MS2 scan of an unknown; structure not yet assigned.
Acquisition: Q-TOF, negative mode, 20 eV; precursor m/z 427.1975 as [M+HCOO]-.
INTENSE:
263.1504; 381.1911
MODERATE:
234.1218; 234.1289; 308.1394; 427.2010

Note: [M+HCOO]- assumed; M = 427.1975 - 44.9982 = 382.1993 Da.
Got 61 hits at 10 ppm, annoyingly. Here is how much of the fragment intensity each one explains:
C15H27N8O2P -0.4 ppm, 100%
C14H23FN10O2 +0.9 ppm, 100%
C21H26N4O3 -3.1 ppm, 100%
C17H22N10O +3.9 ppm, 100%
Fragment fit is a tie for C21H26N4O3 and C17H22N10O. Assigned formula C21H26N4O3 (-3.1 ppm, RDBE 11).
Assign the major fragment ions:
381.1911 C21H25N4O3-, loss of formic acid from the adduct (CH2O2)
308.1394 C18H18N3O2-, loss of C4H9NO3
The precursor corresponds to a C21H26N4O3 species with structure O=C(NCc1ccccc1N1CCOCC1)NC1CCOC1c1cccnc1.
